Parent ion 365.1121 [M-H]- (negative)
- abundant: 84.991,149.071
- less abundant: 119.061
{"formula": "C18H17F3N2O3", "fragments": "149.071 C8H9N2O-; 119.061 C7H7N2-; 84.991 CF3O-", "smiles": "O=C(CCc1ccccc1OC(F)(F)F)Nc1cnc2c(c1)COCC2", "instrument": "Bruker timsTOF Pro 2", "collision_energy": "40 eV", "ccs": "187.0"}
